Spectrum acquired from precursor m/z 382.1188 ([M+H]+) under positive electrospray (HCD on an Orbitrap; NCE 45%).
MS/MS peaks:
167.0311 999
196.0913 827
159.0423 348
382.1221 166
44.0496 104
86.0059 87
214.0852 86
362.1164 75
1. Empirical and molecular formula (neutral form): C18H18F3N3OS
2. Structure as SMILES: O=C(Cc1ccc(C(F)(F)F)cc1)N1CC2CN(c3nccs3)CC2C1
